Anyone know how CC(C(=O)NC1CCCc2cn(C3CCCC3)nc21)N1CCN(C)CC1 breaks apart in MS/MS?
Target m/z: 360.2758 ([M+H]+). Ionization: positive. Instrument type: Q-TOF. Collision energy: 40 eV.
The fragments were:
- 30-100%: 189.139 [C12H17N2+]; 127.124 [C7H15N2+]; 121.077 [C7H9N2+]
- 5-30%: 84.082 [C5H10N+]
- 0-5%: 172.145 [C8H18N3O+]; 98.085 [C5H10N2+]; 94.066 [C6H8N+]; 70.067 [C4H8N+]
